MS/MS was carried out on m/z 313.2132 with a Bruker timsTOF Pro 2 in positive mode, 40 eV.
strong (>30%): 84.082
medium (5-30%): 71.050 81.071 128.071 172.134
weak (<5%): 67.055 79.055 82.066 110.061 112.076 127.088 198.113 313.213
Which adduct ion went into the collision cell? [M+H]+. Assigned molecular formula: C16H28N2O4. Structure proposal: C1CN(C(=O)NC2CCCOCC2)CCC1OC1CCOC1.
